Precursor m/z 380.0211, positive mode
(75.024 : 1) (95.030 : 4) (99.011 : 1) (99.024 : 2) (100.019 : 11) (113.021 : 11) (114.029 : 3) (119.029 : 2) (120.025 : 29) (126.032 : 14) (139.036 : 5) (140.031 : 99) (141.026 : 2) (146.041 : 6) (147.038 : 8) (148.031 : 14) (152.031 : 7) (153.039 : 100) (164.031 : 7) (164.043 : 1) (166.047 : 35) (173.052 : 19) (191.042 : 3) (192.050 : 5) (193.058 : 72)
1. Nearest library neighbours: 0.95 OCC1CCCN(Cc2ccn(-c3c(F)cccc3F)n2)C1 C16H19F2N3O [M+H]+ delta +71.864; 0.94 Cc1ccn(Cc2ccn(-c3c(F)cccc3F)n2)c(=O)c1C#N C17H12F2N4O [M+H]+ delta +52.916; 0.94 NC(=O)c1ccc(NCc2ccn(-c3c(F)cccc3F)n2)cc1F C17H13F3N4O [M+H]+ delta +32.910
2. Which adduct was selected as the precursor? [M+H]+
3. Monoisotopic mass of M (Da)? 379.0132
4. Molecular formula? C16H12BrF2N3O
5. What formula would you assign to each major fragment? 193.058 C10H7F2N2+, 192.050 C10H6F2N2+, 164.031 C9H4F2N+, 114.029 C6H4F2+, 113.021 C6H3F2+
6. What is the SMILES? Cc1cc(Br)cn(Cc2ccn(-c3c(F)cccc3F)n2)c1=O
7. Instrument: Bruker timsTOF Pro 2
8. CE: 60 eV
9. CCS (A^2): 173.2
